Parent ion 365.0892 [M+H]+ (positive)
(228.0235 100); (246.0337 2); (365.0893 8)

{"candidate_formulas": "C16H14F2N4O2S (+3.8 ppm), C9H22FN4O4PS2 (+4.2 ppm), C12H13N8O4P (+6.0 ppm), C10H19F3N4O3S2 (-8.6 ppm), C15H14ClFN6O2 (-8.7 ppm); 139 CHNOPSFCl formulas within 10 ppm", "formula": "C16H14F2N4O2S", "smiles": "O=C(c1cnn2c(-c3cccs3)ccnc12)N1CCOCC(F)(F)C1", "instrument": "Bruker timsTOF Pro 2", "collision_energy": "20 eV"}
